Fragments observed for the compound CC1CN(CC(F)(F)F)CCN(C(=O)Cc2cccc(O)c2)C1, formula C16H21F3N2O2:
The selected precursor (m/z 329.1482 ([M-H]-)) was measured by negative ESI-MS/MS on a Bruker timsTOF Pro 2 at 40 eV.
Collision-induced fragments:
107.051 86 C7H7O-
133.029 100 C8H5O2-
176.071 28 C10H10NO2-
213.103 18 C13H13N2O-
241.136 27
269.130 67 C16H17N2O2-
289.136 50 C16H18FN2O2-
309.143 63 C16H19F2N2O2-
Collision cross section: 170.3
